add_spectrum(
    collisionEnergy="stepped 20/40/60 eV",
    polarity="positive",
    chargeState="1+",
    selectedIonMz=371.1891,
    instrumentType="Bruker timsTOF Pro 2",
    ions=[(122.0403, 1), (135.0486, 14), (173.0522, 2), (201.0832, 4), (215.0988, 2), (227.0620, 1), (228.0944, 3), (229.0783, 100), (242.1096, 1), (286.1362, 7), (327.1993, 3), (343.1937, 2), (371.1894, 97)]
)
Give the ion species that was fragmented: [M+H]+
Which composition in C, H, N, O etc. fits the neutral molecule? C20H23FN4O2
Compound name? 1-ethyl-4-[1-(2-fluorophenyl)-1H,4H,5H,6H-cyclopenta[c]pyrazole-3-carbonyl]-1,4-diazepan-2-one
Annotated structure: CCN1CCCN(C(=O)c2nn(-c3ccccc3F)c3c2CCC3)CC1=O
